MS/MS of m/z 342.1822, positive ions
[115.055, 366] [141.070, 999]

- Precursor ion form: [M+H]+
- Formula: C19H23N3O3
- Title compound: 2-(2-{4-[(naphthalen-1-yl)methyl]piperazin-1-yl}acetamido)acetic acid
- Structure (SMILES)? O=C(O)CNC(=O)CN1CCN(Cc2cccc3ccccc23)CC1
- MS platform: Bruker timsTOF Pro 2
- Energy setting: 60 eV
- CCS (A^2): 177.7
